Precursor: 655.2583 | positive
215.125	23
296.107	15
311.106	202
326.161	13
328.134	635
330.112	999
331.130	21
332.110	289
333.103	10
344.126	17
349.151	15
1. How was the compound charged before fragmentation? [2M+H]+
2. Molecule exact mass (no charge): 327.1253
3. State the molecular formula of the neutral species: C14H21N3O4S
4. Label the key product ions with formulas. 311.106 C14H19N2O4S+
5. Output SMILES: CNc1ccc(S(N)(=O)=O)cc1NC(=O)CC1(OC)CCC1
6. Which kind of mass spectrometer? Bruker timsTOF Pro 2
7. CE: 20 eV
8. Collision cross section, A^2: 239.7
